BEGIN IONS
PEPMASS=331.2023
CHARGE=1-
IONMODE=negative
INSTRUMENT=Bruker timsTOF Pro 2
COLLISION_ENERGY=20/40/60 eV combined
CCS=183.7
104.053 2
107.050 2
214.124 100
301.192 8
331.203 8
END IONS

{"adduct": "[M-H]-", "formula": "C19H28N2O3", "fragments": "301.192 C18H25N2O2-, 214.124 C14H16NO-", "groups": "amide, alcohol, tertiary amine, benzene ring, morpholine", "smiles": "c1cccc(C(CO)NC(=O)CC2(N3CCOCC3)CCCC2)c1"}
